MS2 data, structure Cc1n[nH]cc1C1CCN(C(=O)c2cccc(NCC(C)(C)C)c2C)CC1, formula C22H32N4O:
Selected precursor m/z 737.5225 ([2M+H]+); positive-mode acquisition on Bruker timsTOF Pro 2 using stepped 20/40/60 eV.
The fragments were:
peak_mz = 369.2656,299.1874,204.1388,192.1131
Relative intensity = 100,8,8,4
annotation = C22H33N4O+,C17H23N4O+,C13H18NO+,C10H14N3O+
Collision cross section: 291.0
